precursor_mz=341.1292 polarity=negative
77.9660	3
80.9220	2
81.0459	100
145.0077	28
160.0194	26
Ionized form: [M-H]-. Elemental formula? C14H22N4O4S. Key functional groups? amide; sulfonamide; morpholine; imidazole. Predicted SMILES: Cn1cnc(S(=O)(=O)NCC(=O)N2CCOCC2CC2CC2)c1. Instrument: Bruker timsTOF Pro 2. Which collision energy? 60 eV. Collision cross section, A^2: 179.4.
